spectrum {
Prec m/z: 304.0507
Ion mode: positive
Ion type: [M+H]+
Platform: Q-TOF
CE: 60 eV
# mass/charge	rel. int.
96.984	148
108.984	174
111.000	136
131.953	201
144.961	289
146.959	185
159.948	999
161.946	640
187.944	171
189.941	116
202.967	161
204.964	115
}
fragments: 202.967 C8H5Cl2O2+; 187.944 C7H2Cl2O2+; 159.948 C6H2Cl2O+; 144.961 C6H3Cl2+; 131.953 C5H2Cl2+; 111.000 C6H4Cl+; 108.984 C6H2Cl+
formula: C13H15Cl2NO3
rdbe: 6
groups: amide, alcohol, methoxy, benzene ring, aryl chloride
smiles: COc1cc(Cl)c(Cl)cc1C(=O)NC1CCCC1O
name: 4,5-dichloro-N-[(1S,2S)-2-hydroxycyclopentyl]-2-methoxybenzamide
